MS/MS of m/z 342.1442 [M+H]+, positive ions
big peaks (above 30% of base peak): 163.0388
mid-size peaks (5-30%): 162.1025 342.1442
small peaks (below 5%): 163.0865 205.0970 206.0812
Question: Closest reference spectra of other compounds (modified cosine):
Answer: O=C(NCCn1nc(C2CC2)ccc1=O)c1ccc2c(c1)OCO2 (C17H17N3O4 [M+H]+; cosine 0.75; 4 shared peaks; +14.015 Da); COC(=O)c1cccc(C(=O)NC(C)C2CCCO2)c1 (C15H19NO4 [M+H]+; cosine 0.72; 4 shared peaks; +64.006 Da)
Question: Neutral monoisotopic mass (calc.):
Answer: 341.1376
Question: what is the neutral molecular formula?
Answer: C18H19N3O4
Question: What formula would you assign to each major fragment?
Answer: 205.0970 C11H13N2O2+, 163.0388 C9H7O3+, 162.1025 C9H12N3+
Question: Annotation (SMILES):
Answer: Cc1ccc(C(=O)NCCNC(=O)c2ccc3c(c2)OCCO3)cn1
Question: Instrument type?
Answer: Orbitrap ID-X
Question: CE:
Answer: NCE 20
